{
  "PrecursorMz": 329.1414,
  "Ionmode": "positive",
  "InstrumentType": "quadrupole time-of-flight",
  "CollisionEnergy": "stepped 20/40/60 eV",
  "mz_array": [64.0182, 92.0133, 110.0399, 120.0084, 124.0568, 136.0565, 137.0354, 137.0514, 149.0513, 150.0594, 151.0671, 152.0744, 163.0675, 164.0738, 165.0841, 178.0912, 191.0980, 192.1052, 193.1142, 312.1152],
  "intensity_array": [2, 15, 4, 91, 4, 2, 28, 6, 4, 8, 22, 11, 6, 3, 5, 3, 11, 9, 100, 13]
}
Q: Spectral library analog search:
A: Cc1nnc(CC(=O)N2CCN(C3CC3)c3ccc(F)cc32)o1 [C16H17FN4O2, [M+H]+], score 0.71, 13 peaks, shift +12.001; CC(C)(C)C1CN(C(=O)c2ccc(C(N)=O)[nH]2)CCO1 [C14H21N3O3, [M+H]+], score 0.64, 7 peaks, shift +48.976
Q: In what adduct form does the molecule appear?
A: [M+H]+
Q: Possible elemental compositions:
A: C14H26F2O2S2 (-0.3 ppm), C17H17FN4O2 (+1.7 ppm), C12H18ClFN8 (+4.3 ppm), C13H26Cl2N2O3 (+6.3 ppm), C15H27Cl2FO2 (-9.4 ppm); 51 CHNOPSFCl formulas within 10 ppm
Q: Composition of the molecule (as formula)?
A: C17H17FN4O2
Q: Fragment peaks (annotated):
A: 193.1142 C11H14FN2+; 151.0671 C8H8FN2+; 137.0354 C6H5N2O2+; 120.0084 C6H2NO2+; 92.0133 C5H2NO+
Q: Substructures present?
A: amide, aniline nitrogen, benzene ring, aryl fluoride
Q: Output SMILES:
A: NC(=O)c1ccc(C(=O)N2CCN(C3CC3)c3ccc(F)cc32)[nH]1
